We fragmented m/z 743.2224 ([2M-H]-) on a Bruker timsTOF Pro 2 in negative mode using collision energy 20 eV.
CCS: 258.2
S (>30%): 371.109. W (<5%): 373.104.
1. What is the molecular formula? C19H20N2O4S
